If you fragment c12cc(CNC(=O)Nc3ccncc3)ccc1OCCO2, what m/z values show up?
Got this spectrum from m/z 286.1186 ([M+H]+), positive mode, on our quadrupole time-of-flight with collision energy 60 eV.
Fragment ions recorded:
95.0608:100 (C5H7N2+)
78.0341:18 (C5H4N+)
121.0401:11 (C6H5N2O+)
123.0444:7 (C7H7O2+)
77.0390:6 (C6H5+)
149.0599:5 (C9H9O2+)
68.0499:3
93.0453:2 (C5H5N2+)
105.0339:2 (C7H5O+)
